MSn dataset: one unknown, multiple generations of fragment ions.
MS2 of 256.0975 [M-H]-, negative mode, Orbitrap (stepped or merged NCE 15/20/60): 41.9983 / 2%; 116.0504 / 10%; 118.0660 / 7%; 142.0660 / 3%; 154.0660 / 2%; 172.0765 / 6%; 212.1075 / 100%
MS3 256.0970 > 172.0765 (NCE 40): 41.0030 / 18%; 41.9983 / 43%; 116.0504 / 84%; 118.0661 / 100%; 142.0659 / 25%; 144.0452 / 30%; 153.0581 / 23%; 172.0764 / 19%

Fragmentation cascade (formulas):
C15H14NO3- -(C4H4O2)-> C11H10NO-
Q: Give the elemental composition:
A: C15H15NO3
Q: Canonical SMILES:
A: c1cccc2c1C(C(=O)O)CN2C(=O)C1CC12CC2
Q: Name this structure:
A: 1-{spiro[2.2]pentane-1-carbonyl}-2,3-dihydro-1H-indole-3-carboxylic acid
